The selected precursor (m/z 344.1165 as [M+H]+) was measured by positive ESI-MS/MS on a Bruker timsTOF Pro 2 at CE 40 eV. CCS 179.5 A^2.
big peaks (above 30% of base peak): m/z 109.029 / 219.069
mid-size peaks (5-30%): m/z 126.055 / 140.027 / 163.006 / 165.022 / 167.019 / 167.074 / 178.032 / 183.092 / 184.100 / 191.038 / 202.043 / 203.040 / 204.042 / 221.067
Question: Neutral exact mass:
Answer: 343.1088
Question: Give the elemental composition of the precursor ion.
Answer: C18H19ClN3O2+
Question: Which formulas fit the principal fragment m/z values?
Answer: 219.069 C12H12ClN2+; 202.043 C12H9ClN+; 191.038 C10H8ClN2+; 184.100 C12H12N2+; 183.092 C12H11N2+; 167.074 C12H9N+; 165.022 C8H6ClN2+; 109.029 C6H5O2+
Question: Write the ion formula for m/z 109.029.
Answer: C6H5O2+
Question: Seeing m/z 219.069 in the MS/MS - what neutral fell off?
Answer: C6H7NO2
Question: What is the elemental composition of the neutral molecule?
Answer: C18H18ClN3O2
Question: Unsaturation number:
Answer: 11
Question: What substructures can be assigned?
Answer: amide; aniline nitrogen; nitrile; benzene ring; piperidine; furan; aryl chloride
Question: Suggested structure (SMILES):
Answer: Cc1ccoc1C(=O)NC1CCN(c2ccc(Cl)cc2C#N)CC1
